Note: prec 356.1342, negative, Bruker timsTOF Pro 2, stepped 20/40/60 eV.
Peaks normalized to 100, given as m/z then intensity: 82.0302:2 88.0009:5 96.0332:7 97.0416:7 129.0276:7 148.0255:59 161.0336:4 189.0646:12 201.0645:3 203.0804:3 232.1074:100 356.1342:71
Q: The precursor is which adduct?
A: [M-H]-
Q: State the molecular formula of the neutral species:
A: C15H18F3N5O2
Q: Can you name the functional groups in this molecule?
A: urea, imidazole, trifluoromethyl
Q: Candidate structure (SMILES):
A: C(C1CCc2nc(C(F)(F)F)cn2C1)N(C)C(=O)Nc1nocc1C
